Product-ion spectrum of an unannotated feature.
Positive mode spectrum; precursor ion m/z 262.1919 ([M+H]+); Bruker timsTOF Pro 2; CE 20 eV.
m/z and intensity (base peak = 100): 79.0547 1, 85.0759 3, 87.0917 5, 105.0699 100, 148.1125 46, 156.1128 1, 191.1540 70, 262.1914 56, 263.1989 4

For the [M+H]+ case the neutral comes to 262.1919 - 1.0073 = 261.1846 Da.
Of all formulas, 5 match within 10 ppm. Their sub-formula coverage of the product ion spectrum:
C15H23N3O +2.0 ppm, 98%
C12H24FN3O2 -2.4 ppm, 4%
C8H20FN9 +7.9 ppm, 54%
Fragment-based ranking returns C15H23N3O; error = +2.0 ppm, RDBE = 6.
Main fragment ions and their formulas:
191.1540 C12H19N2+, loss of C3H5NO
148.1125 C10H14N+, loss of C5H10N2O
105.0699 C8H9+, loss of C7H15N3O
87.0917 C4H11N2+, loss of C11H13NO
Our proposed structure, Cc1ccccc1CN1CCN(C(=O)C(C)N)CC1, matches the formula C15H23N3O.
